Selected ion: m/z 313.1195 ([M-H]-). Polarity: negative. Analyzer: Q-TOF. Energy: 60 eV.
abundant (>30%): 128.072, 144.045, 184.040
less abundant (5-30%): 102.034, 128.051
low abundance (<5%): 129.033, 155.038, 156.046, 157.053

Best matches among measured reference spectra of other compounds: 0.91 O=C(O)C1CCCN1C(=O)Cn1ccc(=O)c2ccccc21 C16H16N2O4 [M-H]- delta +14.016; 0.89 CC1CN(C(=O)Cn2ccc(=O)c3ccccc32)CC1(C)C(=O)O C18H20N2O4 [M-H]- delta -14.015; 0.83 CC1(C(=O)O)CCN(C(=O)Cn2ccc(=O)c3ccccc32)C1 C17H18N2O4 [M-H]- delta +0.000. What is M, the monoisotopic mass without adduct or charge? 314.1267. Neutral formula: C17H18N2O4. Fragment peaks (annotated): 184.040 C11H6NO2-, 156.046 C10H6NO-, 144.045 C9H6NO-, 128.072 C6H10NO2-, 128.051 C9H6N-. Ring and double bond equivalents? 10. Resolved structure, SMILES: O=C(O)C1CCCCN1C(=O)Cn1ccc(=O)c2ccccc21. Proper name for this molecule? 1-[2-(4-oxo-1,4-dihydroquinolin-1-yl)acetyl]piperidine-2-carboxylic acid.
